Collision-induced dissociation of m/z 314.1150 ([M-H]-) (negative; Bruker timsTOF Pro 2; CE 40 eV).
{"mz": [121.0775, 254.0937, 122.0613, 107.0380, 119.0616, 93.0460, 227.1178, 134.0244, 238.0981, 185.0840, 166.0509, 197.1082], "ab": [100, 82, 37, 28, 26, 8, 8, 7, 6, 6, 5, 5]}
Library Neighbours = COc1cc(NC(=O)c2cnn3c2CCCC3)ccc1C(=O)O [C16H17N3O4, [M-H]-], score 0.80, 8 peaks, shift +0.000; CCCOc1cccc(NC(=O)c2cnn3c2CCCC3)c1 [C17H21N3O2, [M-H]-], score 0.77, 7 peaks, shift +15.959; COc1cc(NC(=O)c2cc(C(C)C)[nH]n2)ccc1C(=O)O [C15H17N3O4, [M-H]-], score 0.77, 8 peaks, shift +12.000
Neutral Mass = 315.1219
Formula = C16H17N3O4
Fragments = 254.0937 C14H12N3O2-; 122.0613 C7H8NO-; 121.0775 C7H9N2-
Name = 2-methoxy-4-(4,5,6,7-tetrahydro-1H-indazole-3-amido)benzoic acid
Smiles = C1CCc2[nH]nc(C(=O)Nc3ccc(C(=O)O)c(OC)c3)c2C1
